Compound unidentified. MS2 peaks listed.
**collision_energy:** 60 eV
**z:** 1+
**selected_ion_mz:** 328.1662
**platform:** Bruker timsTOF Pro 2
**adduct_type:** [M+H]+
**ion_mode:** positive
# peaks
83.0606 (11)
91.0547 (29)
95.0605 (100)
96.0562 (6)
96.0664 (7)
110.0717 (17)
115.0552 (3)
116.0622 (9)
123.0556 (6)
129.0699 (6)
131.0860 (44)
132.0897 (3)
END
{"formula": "C18H21N3O3", "smiles": "Cn1nccc1C(NC(=O)CC1CCCc2ccccc21)C(=O)O", "name": "2-(1-methyl-1H-pyrazol-5-yl)-2-[2-(1,2,3,4-tetrahydronaphthalen-1-yl)acetamido]acetic acid"}
